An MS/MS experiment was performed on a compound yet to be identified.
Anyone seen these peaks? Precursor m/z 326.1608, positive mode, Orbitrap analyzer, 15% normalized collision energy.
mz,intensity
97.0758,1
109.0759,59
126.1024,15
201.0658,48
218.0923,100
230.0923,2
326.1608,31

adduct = [M+H]+
neutral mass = 325.1539
precursor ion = C17H20N5O2+
fragments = 218.0923 C11H12N3O2+; 201.0658 C11H9N2O2+; 126.1024 C6H12N3+; 109.0759 C6H9N2+
formula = C17H19N5O2
groups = amide, benzene ring, pyrazole, pyrimidine
smiles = Cc1n[nH]c(C)c1CNC(=O)CCc1nc(=O)c2ccccc2[nH]1
